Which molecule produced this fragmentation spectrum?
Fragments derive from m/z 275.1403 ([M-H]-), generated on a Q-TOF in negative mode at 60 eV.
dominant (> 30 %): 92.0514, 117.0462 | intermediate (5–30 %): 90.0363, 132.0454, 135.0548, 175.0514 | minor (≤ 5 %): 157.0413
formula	C15H20N2O3
smiles	NC(=O)c1ccc(NC(=O)CCC2CCCCO2)cc1
